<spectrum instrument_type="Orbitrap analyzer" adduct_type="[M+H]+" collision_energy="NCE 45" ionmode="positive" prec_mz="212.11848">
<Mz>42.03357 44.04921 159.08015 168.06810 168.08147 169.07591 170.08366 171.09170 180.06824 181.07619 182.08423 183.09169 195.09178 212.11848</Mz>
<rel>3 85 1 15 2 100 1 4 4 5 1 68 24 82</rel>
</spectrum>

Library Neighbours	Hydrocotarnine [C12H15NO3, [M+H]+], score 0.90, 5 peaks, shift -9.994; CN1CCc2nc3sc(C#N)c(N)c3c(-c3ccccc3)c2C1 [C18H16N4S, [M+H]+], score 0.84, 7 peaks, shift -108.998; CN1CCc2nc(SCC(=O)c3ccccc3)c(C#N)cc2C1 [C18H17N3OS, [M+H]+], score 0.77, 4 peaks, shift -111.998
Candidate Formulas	C13H13N3 (+1.2 ppm), C10H14FN3O (-4.2 ppm), C5H17N5O2S (+4.3 ppm)
Formula	C13H13N3
Fragments	195.09178 C13H11N2+, 183.09169 C12H11N2+, 181.07619 C12H9N2+, 180.06824 C12H8N2+, 171.09170 C11H11N2+, 169.07591 C11H9N2+, 168.06810 C11H8N2+, 44.04921 C2H6N+
Class	Benzazepines
Groups	secondary amine; benzene ring; piperidine
Smiles	c1cnc2cc3c(cc2n1)C1CNCC3C1
Name	Varenicline
